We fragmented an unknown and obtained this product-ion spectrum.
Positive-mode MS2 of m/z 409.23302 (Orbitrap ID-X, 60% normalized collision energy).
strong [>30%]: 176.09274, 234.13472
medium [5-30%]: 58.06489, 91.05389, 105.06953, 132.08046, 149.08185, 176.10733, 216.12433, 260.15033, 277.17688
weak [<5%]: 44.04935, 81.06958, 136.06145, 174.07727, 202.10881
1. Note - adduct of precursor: [M+H]+
2. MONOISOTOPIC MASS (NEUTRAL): 408.2274
3. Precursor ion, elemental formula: C22H29N6O2+
4. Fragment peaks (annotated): 260.15033 C13H18N5O+; 234.13472 C11H16N5O+; 176.10733 C11H14NO+; 176.09274 C8H10N5+; 105.06953 C8H9+
5. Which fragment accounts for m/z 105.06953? C8H9+
6. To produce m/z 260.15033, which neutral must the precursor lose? C9H11NO
7. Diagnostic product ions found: 91.05389 = benzyl/tropylium
8. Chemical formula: C22H28N6O2
9. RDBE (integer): 12
10. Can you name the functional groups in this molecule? amide, aniline nitrogen, benzene ring, morpholine, pyrazole, pyrimidine
11. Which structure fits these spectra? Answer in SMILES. CC1CN(c2ncnc3c2cnn3CCNC(=O)CCc2ccccc2)CC(C)O1
